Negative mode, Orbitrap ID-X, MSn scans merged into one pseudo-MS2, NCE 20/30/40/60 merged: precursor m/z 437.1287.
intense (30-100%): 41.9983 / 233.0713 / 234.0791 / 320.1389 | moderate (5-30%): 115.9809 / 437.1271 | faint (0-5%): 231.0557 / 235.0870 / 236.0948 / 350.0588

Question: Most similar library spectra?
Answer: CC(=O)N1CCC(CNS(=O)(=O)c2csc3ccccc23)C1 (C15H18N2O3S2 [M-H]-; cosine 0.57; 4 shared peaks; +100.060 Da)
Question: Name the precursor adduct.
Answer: [M-H]-
Question: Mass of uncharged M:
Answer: 438.1362
Question: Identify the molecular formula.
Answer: C22H22N4O4S
Question: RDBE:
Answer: 14
Question: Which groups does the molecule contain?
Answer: lactam; imide; tertiary amine; thioether; benzene ring; morpholine
Question: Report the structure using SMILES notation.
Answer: O=C1Nc2ccc(CN3C(=O)CSC3=O)cc2C1=Cc1cc(CN2CCOCC2)c[nH]1
